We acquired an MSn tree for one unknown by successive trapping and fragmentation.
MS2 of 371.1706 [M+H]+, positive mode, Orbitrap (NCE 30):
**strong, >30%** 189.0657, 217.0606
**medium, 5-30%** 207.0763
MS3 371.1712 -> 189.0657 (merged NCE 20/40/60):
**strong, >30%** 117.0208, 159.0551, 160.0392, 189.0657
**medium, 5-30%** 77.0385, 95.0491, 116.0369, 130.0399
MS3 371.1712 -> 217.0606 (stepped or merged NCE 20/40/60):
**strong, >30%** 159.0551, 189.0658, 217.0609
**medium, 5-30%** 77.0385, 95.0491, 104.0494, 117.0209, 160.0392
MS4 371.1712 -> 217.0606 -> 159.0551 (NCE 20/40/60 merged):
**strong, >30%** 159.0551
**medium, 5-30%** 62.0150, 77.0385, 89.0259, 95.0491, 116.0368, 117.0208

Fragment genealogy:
C19H23N4O4+ -(C9H14N2O2)-> C10H9N2O2+
C19H23N4O4+ -(C8H14N2O)-> C11H9N2O3+ -(C2H2O2)-> C9H7N2O+
Molecular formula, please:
C19H22N4O4
Write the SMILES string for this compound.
COc1ccc2c(=O)n(CC(=O)N3CCN(C(=O)C4CC4)CC3)cnc2c1
